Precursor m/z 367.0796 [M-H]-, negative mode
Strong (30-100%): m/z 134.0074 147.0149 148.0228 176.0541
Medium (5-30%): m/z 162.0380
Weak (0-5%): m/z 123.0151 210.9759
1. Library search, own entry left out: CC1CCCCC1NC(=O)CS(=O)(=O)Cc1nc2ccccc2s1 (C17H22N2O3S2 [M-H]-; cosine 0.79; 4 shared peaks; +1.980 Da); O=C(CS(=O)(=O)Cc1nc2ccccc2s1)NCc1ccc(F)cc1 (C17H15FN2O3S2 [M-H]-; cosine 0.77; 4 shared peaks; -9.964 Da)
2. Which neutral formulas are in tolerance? C11H23F2O7PS (-0.4 ppm), C12H23ClF2O6S (-0.9 ppm), C16H20N2O4S2 (+1.2 ppm), C16H24Cl2FO2P (-1.7 ppm); 150 CHNOPSFCl formulas within 10 ppm
3. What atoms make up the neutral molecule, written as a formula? C16H20N2O4S2
4. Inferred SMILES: CC(C(=O)NCC1CCCO1)S(=O)(=O)Cc1nc2ccccc2s1
5. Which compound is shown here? 2-[(1,3-benzothiazol-2-yl)methanesulfonyl]-N-[(oxolan-2-yl)methyl]propanamide
6. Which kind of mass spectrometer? Bruker timsTOF Pro 2
7. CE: 40 eV
8. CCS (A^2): 182.8
